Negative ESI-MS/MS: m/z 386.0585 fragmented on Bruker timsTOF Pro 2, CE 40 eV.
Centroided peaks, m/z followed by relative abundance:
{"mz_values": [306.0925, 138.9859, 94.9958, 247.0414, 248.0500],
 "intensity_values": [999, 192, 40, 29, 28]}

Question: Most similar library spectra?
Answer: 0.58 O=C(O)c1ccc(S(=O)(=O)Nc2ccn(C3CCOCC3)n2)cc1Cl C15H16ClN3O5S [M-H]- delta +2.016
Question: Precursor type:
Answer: [M-H]-
Question: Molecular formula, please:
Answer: C15H18ClN3O5S
Question: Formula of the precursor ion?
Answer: C15H17ClN3O5S-
Question: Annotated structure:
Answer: COCCn1nc(C)c(NS(=O)(=O)c2ccc(C(=O)O)c(Cl)c2)c1C
Question: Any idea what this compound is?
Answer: 2-chloro-4-{[1-(2-methoxyethyl)-3,5-dimethyl-1H-pyrazol-4-yl]sulfamoyl}benzoic acid
